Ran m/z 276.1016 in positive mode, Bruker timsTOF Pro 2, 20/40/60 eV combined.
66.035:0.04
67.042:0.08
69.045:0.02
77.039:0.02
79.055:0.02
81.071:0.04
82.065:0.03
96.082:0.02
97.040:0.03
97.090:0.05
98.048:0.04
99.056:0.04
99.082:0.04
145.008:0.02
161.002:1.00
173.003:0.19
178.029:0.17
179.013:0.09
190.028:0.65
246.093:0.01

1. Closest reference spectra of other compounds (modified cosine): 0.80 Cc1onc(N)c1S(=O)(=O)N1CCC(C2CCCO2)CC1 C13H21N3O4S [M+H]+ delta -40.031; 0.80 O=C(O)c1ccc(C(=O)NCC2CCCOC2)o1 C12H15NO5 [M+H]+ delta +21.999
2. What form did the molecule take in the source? [M+H]+
3. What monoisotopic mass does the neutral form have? 275.0940
4. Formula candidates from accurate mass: C18H13NO2 (-1.1 ppm), C10H17N3O4S (+1.3 ppm), C13H13F4NO (+3.6 ppm), C7H16ClF2N5O2 (-6.3 ppm), C12H15F2NO4 (-9.4 ppm); 34 CHNOPSFCl formulas within 10 ppm
5. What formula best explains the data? C10H17N3O4S
6. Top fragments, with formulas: 190.028 C5H8N3O3S+; 178.029 C4H8N3O3S+; 173.003 C5H5N2O3S+; 161.002 C4H5N2O3S+; 99.082 C6H11O+; 98.048 C4H6N2O+; 97.090 C6H11N+; 67.042 C4H5N+
7. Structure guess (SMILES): O1CC(CC)(CNS(=O)(=O)c2c(N)noc2C)C1
